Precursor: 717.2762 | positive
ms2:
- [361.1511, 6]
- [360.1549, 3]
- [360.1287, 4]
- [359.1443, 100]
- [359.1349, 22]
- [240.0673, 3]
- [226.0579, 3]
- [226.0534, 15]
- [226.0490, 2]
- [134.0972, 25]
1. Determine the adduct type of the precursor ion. [2M+H]+
2. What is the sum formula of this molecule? C19H22N2O3S
3. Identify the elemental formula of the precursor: C38H45N4O6S2+
4. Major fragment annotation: 226.0534 C10H12NO3S+, 134.0972 C9H12N+
5. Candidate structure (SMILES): N1(C)CCN(C(=O)c2ccc(S(C)(=O)=O)cc2)C(c2ccccc2)C1
6. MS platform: Bruker timsTOF Pro 2
7. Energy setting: 40 eV
